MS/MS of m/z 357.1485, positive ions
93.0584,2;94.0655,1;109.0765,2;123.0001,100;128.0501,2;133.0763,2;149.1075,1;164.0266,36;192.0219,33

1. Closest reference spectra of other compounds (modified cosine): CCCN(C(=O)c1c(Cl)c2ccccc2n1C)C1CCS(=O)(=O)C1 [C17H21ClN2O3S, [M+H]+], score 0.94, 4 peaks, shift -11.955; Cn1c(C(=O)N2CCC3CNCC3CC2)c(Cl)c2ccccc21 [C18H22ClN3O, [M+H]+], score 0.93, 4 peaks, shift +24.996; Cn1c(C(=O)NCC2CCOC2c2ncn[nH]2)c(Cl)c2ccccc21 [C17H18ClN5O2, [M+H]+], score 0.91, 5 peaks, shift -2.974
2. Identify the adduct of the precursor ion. [M+H]+
3. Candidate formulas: C19H21ClN4O (+2.3 ppm), C16H25ClN4OS (-7.1 ppm), C12H26FN4O3PS (-9.8 ppm); 79 CHNOPSFCl formulas within 10 ppm
4. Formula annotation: C19H21ClN4O
5. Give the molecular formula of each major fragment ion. 192.0219 C10H7ClNO+; 164.0266 C9H7ClN+
6. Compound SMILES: Cc1n[nH]c(C)c1C1CCCN1C(=O)c1c(Cl)c2ccccc2n1C
7. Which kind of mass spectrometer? Bruker timsTOF Pro 2
8. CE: 60 eV
9. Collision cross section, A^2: 186.7
